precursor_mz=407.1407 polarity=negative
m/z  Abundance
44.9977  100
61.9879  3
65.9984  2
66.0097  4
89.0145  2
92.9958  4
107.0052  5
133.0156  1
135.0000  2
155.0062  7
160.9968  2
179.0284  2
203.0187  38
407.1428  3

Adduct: [M+HCOO]-
Candidate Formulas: C12H26O12 (+0.2 ppm), C17H20ClFN6 (+0.8 ppm), C17H22N4O3S (+3.4 ppm), C9H18F4N8O3 (-3.6 ppm); 47 CHNOPSFCl formulas within 5 ppm
Formula: C17H22N4O3S
Smiles: CC(=O)N1CCC(CNC(=O)NCc2csc(-c3ccco3)n2)CC1
Instrument: Orbitrap ID-X, MSn scans merged into one pseudo-MS2
Collision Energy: NCE 15/20/40/60 merged
